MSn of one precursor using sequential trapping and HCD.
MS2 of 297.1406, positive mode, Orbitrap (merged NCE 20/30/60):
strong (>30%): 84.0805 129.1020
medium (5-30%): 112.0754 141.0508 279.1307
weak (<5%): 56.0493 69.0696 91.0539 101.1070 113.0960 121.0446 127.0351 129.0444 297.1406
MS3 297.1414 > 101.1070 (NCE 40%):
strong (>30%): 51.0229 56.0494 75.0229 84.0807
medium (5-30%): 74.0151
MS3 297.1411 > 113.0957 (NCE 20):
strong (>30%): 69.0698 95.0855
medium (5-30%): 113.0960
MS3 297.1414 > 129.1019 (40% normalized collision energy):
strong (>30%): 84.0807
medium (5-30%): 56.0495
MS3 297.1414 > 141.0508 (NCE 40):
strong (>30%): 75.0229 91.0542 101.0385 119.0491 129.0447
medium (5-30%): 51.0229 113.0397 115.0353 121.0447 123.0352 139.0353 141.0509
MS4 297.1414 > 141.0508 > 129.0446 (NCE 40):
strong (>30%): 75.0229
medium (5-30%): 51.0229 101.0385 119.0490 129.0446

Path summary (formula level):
C15H19F2N2O2+ -(C10H6F2O2)-> C5H13N2+
C15H19F2N2O2+ -(C9H6F2O)-> C6H13N2O+
C15H19F2N2O2+ -(C7H12N2O2)-> C8H7F2+
Precursor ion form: [M+H]+. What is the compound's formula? C15H18F2N2O2. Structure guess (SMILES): O=C(CCc1cccc(F)c1F)NC1CCCCNC1=O.
